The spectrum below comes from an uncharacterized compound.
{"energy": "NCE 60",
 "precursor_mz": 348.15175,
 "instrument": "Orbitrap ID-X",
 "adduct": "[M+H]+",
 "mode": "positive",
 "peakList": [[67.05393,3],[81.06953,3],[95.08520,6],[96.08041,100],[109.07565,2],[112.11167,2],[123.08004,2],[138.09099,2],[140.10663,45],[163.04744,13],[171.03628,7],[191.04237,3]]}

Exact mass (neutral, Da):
347.1457
Precursor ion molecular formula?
C15H21F3N3O3+
Assigned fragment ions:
171.03628 C7H5F2N2O+, 163.04744 C6H6F3N2+, 140.10663 C8H14NO+, 96.08041 C6H10N+, 95.08520 C7H11+
The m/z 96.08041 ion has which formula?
C6H10N+
Molecular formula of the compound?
C15H20F3N3O3
Any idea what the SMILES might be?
Cn1nc(C(F)(F)F)cc1CC(=O)N1CCCC(CCC(=O)O)C1
